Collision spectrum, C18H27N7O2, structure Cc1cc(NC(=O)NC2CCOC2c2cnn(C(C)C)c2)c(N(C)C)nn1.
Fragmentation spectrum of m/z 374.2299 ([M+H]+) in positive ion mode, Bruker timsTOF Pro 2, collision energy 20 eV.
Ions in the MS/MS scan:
{"masses": [153.1141, 179.0935, 196.1448, 374.2298], "heights": [100, 60, 8, 38], "ion": ["C7H13N4+", "C8H11N4O+", "C10H18N3O+", "C18H28N7O2+"]}
CCS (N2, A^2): 192.4
